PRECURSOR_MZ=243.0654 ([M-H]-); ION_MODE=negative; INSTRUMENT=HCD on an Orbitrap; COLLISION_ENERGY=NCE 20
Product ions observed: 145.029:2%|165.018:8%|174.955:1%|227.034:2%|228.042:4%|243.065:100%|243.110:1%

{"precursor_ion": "C14H11O4-", "fragments": "228.042 C13H8O4-; 165.018 C8H5O4-", "neutral_losses": "CH3 (a methyl radical) to 228.042; C6H6 (benzene) to 165.018", "formula": "C14H12O4", "rdbe": "9", "class": "Benzenoids > Benzene and substituted derivatives", "smiles": "Oc1cc(OC)cc(O)c1C(=O)c1ccccc1", "name": "Cotoin", "reported_from": "Garcinia virgata"}
